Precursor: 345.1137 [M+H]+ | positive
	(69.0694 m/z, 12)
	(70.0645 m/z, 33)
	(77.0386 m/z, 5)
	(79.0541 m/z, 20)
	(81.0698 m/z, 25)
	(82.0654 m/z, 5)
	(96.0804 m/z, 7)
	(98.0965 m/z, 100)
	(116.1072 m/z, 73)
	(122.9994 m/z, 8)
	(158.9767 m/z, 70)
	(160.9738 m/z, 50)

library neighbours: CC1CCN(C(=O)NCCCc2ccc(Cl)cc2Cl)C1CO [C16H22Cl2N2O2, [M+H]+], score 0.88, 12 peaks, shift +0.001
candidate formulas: C10H19F3N6S2 (-0.1 ppm), C16H22Cl2N2O2 (+1.7 ppm), C13H22ClFO7 (+7.6 ppm), C12H12N10O3 (-8.6 ppm); 93 CHNOPSFCl formulas within 10 ppm
formula: C16H22Cl2N2O2
fragments: 158.9767 C7H5Cl2+; 122.9994 C7H4Cl+; 116.1072 C6H14NO+; 98.0965 C6H12N+; 81.0698 C6H9+; 79.0541 C6H7+; 70.0645 C4H8N+; 69.0694 C5H9+
name: N-[3-(2,4-dichlorophenyl)propyl]-3-(hydroxymethyl)piperidine-1-carboxamide
smiles: O=C(NCCCc1ccc(Cl)cc1Cl)N1CCCC(CO)C1
instrument: Bruker timsTOF Pro 2
collision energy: 60 eV
ccs: 173.3
